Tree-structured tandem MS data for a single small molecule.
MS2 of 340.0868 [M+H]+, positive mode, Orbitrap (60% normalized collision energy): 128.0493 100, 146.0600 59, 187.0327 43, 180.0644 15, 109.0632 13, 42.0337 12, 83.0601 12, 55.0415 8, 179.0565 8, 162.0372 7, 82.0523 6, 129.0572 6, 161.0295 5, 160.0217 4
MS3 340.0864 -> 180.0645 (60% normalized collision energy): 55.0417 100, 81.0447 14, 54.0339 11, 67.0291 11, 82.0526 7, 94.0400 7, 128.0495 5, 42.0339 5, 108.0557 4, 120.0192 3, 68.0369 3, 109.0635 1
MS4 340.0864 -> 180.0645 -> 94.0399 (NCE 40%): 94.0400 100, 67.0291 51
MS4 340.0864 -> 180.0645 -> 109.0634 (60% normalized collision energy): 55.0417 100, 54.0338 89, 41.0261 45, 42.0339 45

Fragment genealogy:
C16H14N5O2S+ -(C9H6NS)-> C7H8N4O2+
{"formula": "C16H13N5O2S", "smiles": "Cn1c(Sc2ccc3ccccc3n2)nc2c1c(=O)[nH]c(=O)n2C"}
